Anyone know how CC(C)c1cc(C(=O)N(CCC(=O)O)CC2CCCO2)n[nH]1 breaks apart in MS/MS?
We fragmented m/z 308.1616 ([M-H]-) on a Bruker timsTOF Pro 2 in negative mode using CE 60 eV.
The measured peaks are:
0-5%: 71.0131 | 5-30%: 81.0450 93.0450 94.0528 | 30-100%: 109.0765
